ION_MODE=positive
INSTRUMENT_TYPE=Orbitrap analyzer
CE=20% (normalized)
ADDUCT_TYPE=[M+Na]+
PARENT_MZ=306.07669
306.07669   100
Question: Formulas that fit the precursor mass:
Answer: C6H12ClF2N9 (+0.9 ppm), C13H17NO4S (-1.3 ppm), C14H18FNS2 (+3.5 ppm), C12H15FN3O2P (-4.0 ppm); 12 CHNOPSFCl formulas within 5 ppm
Question: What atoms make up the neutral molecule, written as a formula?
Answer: C13H17NO4S
